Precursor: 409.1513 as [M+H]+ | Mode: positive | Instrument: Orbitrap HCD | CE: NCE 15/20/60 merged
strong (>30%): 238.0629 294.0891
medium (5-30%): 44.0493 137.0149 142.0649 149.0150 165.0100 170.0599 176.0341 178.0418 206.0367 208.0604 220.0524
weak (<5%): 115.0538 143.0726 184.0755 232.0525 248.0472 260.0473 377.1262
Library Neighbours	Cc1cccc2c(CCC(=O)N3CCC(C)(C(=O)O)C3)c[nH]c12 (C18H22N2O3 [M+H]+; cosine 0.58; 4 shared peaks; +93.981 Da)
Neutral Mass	408.1452
Formula	C20H25ClN2O5
Fragments	294.0891 C15H17ClNO3+, 238.0629 C12H13ClNO2+, 208.0604 C10H10NO4+, 206.0367 C11H9ClNO+, 178.0418 C10H9ClN+, 170.0599 C11H8NO+, 142.0649 C10H8N+, 44.0493 C2H6N+
Smiles	CCOC(=O)C1=C(COCCN)NC(C)=C(C(=O)OC)C1c1ccccc1Cl
Name	Levamlodipine
